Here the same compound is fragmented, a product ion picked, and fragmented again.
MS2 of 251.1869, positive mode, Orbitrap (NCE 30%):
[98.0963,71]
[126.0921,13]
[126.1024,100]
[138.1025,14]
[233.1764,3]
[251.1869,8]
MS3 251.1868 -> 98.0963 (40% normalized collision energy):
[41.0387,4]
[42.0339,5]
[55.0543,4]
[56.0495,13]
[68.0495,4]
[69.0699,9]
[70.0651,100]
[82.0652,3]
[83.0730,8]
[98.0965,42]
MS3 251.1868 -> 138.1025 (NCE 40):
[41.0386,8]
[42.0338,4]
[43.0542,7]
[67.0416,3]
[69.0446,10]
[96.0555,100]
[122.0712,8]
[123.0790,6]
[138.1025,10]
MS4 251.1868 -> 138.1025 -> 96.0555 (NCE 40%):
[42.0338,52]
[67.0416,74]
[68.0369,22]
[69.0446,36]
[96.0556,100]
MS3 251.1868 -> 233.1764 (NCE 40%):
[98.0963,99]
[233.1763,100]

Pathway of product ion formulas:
C13H23N4O+ -(C7H11N3O)-> C6H12N+
C13H23N4O+ -(C6H11NO)-> C7H12N3+ -(C3H6)-> C4H6N3+
C13H23N4O+ -(H2O)-> C13H21N4+
adduct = [M+H]+
formula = C13H22N4O
smiles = CC(C)c1cc(NC(=O)C2(C)CCCNC2)n[nH]1
